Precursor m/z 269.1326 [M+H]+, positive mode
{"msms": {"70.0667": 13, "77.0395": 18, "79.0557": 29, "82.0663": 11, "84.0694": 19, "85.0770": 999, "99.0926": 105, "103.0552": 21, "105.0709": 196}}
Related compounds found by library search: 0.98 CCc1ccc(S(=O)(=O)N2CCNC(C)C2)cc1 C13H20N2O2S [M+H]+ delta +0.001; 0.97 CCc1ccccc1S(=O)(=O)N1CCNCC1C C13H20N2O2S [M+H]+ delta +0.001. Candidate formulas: C21H16 (+0.5 ppm), C13H20N2O2S (+2.9 ppm), C18H17FO (-3.8 ppm), C10H18F2N2O4 (+6.9 ppm), C15H21ClO2 (+8.6 ppm); 19 CHNOPSFCl formulas within 10 ppm. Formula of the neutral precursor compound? C13H20N2O2S. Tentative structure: Cc1ccc(S(=O)(=O)N2CCNC(C)C2)cc1C. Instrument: Bruker timsTOF Pro 2. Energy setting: 40 eV. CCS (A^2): 163.8.
